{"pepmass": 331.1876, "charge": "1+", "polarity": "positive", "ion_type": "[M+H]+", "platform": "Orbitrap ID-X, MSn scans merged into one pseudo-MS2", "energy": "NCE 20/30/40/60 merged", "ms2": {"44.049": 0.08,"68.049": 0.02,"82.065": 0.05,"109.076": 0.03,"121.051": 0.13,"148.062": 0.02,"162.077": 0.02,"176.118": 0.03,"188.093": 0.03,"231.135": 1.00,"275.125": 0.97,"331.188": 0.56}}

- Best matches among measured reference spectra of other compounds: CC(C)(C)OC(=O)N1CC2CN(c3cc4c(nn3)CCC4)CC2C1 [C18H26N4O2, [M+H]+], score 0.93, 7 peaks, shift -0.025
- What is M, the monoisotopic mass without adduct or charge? 330.1804
- Which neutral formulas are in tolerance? C16H22N6O2 (-0.3 ppm), C21H24F2O (+2.4 ppm), C10H28Cl2N8 (-3.3 ppm), C15H26N2O6 (+3.7 ppm); 16 CHNOPSFCl formulas within 5 ppm
- Which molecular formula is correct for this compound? C16H22N6O2
- Best-matching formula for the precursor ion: C16H23N6O2+
- Which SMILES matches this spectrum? CC(C)(C)OC(=O)N1CC2CN(c3ccc4nncn4n3)CC2C1
